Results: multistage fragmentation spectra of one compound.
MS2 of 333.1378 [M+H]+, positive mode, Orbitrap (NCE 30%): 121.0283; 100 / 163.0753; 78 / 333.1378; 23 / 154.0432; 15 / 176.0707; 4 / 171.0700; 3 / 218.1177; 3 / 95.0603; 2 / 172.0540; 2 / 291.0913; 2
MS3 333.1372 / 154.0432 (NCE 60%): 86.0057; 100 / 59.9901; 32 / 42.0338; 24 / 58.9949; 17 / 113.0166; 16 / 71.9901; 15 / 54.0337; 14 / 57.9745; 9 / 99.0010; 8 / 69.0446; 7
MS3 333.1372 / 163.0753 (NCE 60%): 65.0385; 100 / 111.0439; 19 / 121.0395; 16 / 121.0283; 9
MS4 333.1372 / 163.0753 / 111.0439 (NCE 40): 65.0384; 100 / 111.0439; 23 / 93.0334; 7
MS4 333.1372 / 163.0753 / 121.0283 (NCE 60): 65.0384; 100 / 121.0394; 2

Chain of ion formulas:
C16H21N4O2S+, minus C10H13NO2 gives C6H8N3S+
C16H21N4O2S+, minus C6H10N4S gives C10H11O2+, minus C4H4 gives C6H7O2+
C16H21N4O2S+, minus C6H10N4S gives C10H11O2+, minus C3H6 gives C7H5O2+
{"formula": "C16H20N4O2S", "smiles": "Cc1nnc(N2CC(NC(=O)c3ccc(OC(C)C)cc3)C2)s1"}
